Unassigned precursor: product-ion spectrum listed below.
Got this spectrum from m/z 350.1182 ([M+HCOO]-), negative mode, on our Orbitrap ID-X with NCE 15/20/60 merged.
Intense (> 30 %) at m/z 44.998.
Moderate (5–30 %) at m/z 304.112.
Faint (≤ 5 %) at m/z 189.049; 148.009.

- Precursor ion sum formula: C16H20N3O4S-
- Which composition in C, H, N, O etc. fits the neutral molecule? C15H19N3O2S
- What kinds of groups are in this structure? amide; methoxy; benzene ring; thiazole
- Structure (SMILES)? COCCCNC(=O)C1CN(c2nc3ccccc3s2)C1
